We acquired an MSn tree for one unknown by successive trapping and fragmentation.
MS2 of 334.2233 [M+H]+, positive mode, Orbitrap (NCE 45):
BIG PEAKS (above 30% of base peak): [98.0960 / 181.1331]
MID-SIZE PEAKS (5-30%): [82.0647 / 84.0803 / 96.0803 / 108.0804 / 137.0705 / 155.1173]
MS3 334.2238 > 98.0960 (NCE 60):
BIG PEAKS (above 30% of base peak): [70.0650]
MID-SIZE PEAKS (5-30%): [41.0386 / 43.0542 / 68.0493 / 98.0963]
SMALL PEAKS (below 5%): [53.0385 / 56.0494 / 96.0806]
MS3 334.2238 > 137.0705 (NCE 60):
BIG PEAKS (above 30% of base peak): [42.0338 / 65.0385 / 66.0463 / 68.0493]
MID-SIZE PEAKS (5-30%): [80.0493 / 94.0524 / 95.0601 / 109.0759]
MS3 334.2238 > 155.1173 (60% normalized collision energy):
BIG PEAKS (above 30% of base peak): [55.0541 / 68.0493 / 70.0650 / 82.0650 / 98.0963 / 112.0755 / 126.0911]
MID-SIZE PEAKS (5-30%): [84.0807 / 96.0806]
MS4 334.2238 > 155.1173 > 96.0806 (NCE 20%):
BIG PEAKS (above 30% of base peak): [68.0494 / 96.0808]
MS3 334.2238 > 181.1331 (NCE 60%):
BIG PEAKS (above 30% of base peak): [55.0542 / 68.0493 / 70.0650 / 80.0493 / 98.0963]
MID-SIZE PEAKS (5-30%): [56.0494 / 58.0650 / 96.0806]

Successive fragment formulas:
C17H28N5O2+ -(C11H16N4O2)-> C6H12N+
C17H28N5O2+ -(C10H19N3O)-> C7H9N2O+
C17H28N5O2+ -(C9H13N3O)-> C8H15N2O+ -(C2H5NO)-> C6H10N+
C17H28N5O2+ -(C7H11N3O)-> C10H17N2O+
From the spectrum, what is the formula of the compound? C17H27N5O2. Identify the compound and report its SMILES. CCN1CCCC(N2CC(NC(=O)Cc3cc(C)nn3C)C2)C1=O.
